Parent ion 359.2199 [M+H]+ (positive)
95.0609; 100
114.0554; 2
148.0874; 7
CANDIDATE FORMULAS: C18H26N6O2 (+2.5 ppm), C13H32FN4O4P (-5.3 ppm), C14H32ClFN4O3 (-5.8 ppm); 39 CHNOPSFCl formulas within 10 ppm
FORMULA: C18H26N6O2
FRAGMENTS: 148.0874 C8H10N3+; 95.0609 C5H7N2+
SMILES: N1(Cc2ccnn2C)CC(C(=O)N2CCOCC2)C(c2cnn(C)c2)C1
INSTRUMENT: Bruker timsTOF Pro 2
COLLISION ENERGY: 40 eV
CCS: 190.7
